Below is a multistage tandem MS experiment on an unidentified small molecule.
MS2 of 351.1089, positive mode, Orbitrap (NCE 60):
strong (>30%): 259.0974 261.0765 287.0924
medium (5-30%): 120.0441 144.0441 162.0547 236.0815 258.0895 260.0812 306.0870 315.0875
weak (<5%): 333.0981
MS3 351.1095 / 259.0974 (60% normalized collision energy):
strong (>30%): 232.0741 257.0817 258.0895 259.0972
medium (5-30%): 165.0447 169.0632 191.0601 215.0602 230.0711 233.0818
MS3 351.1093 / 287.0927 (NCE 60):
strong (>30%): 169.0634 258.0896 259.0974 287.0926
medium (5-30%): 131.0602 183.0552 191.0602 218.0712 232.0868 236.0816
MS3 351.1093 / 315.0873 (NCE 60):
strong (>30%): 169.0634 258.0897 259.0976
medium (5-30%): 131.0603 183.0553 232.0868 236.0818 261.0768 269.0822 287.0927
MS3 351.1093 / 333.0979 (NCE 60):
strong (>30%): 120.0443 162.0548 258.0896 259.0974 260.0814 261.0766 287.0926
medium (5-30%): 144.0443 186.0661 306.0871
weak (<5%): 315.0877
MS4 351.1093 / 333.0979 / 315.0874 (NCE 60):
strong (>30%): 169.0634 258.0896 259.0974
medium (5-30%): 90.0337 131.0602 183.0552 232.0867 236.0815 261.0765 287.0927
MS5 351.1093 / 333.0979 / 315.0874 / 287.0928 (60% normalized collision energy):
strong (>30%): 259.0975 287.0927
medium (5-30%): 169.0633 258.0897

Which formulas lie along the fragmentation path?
C18H15N4O4+, minus C2H4O4 gives C16H11N4+
C18H15N4O4+, minus CH4O3 gives C17H11N4O+
C18H15N4O4+, minus H4O2 gives C18H11N4O2+
C18H15N4O4+, minus H2O gives C18H13N4O3+, minus H2O gives C18H11N4O2+, minus CO gives C17H11N4O+
- Adduct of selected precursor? [M+H]+
- What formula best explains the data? C18H14N4O4
- What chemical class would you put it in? Benzenoids > Benzene and substituted derivatives > Benzoic acids and derivatives
- Predicted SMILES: O=C(O)c1cccc(Nc2nccc(Nc3ccccc3C(=O)O)n2)c1
- What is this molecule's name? Bisanilinopyrimidine, 3q
